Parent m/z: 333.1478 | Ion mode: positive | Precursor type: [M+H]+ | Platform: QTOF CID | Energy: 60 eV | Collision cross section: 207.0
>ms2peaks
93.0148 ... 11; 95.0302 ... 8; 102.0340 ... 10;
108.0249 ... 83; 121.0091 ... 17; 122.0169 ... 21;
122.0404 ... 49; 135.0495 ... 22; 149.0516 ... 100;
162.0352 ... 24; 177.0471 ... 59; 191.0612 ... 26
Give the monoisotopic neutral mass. 332.1397. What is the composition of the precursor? C15H18FN6O2+. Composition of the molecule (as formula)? C15H17FN6O2. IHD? 10. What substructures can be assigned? amide; lactam; benzene ring; piperazine; aryl fluoride. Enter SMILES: Cc1nnnn1-c1ccc(C(=O)N2CC(=O)NCC2(C)C)c(F)c1.
